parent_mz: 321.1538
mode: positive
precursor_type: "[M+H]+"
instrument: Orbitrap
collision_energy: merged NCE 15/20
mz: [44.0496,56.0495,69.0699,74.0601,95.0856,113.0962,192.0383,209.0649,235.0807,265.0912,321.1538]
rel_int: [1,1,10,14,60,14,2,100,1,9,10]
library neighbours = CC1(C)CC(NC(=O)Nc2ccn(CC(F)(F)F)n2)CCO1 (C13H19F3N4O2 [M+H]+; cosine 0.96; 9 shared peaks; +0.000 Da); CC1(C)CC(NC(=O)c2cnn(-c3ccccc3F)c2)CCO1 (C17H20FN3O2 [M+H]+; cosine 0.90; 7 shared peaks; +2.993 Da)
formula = C13H19F3N4O2
fragments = 209.0649 C6H8F3N4O+, 113.0962 C7H13O+, 95.0856 C7H11+, 74.0601 C3H8NO+, 69.0699 C5H9+
groups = urea; pyrazole; trifluoromethyl
smiles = CC1(C)CC(NC(=O)Nc2cnn(CC(F)(F)F)c2)CCO1
